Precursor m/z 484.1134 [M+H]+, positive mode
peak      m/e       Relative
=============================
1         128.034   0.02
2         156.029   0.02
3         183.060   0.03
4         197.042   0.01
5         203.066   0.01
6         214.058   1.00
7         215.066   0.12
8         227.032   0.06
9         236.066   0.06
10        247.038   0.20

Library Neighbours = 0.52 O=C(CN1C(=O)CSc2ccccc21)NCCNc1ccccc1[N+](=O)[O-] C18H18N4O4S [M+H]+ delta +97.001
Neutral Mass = 483.1064
Candidate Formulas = C18H21N5O9S (+0.3 ppm), C24H19F2N3O4S (-0.6 ppm), C22H13F4N7O2 (-1.2 ppm), C19H14FN9O6 (+2.1 ppm); 200 CHNOPSFCl formulas within 5 ppm
Formula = C24H19F2N3O4S
Smiles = O=C1c2c(O)c(=O)ccn2N(C2c3ccccc3SCc3c2ccc(F)c3F)C2COCCN12
Name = Baloxavir
Instrument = Orbitrap ID-X
Collision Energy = NCE 60
